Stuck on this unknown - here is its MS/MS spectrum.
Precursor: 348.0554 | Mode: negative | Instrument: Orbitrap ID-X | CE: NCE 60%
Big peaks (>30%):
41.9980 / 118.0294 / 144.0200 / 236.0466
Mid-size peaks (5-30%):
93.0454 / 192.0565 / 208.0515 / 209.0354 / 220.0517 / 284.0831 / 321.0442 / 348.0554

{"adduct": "[M-H]-", "formula": "C19H12ClN3O2", "smiles": "C(=O)(Nc1cncc(-c2nc3ccccc3o2)c1)c1cccc(Cl)c1"}
